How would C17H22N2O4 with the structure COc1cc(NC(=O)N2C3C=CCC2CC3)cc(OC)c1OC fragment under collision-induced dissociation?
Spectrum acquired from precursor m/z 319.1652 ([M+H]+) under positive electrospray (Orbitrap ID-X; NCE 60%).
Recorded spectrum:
strong (>30%): 93.0695 [C7H9+] 91.0538 [C7H7+]
medium (5-30%): 110.0960 [C7H12N+] 105.0443 [C6H5N2+] 95.0487 [C6H7O+] 67.0538 [C5H7+]
weak (<5%): 182.0809 [C9H12NO3+] 179.0573 [C9H9NO3+] 77.0382 [C6H5+] 53.0383 [C4H5+]
